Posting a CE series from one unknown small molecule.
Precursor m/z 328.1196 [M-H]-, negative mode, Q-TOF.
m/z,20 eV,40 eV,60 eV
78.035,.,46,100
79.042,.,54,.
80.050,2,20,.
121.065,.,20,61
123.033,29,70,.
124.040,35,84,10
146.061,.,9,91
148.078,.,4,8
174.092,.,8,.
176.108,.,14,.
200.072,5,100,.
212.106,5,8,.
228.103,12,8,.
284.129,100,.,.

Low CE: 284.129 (C17H18NO3-) most intense. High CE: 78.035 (C5H4N-) most intense.
Question: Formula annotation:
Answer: C18H19NO5
Question: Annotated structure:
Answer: Cc1cc(C(=O)NC2CCOc3c2ccc(C)c3C)oc1C(=O)O
